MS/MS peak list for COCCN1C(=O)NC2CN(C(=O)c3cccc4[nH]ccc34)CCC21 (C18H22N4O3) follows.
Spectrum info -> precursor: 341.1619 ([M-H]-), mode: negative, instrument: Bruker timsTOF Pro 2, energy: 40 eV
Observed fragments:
above 30% of base peak: 341.1628 [C18H21N4O3-]
5-30%: 159.0563 [C9H7N2O-]	166.0983 [C8H12N3O-]	171.0570 [C10H7N2O-]	223.0877 [C14H11N2O-]	240.1147 [C14H14N3O-]	298.1570 [C17H20N3O2-]	309.1367 [C17H17N4O2-]
